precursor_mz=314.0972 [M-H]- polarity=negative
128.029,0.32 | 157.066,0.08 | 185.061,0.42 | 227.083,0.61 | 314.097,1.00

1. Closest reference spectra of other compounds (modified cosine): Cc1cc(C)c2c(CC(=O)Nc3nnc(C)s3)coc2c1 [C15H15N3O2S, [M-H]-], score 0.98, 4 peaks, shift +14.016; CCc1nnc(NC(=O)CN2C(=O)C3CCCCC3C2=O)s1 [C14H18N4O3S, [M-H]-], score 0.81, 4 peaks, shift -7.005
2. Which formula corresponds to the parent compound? C16H17N3O2S
3. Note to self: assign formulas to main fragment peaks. 185.061 C12H9O2-, 157.066 C11H9O-, 128.029 C4H6N3S-
4. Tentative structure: CCc1nnc(NC(=O)Cc2coc3cc(C)cc(C)c23)s1
5. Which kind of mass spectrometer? Bruker timsTOF Pro 2
6. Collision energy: stepped 20/40/60 eV
7. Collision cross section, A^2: 180.9
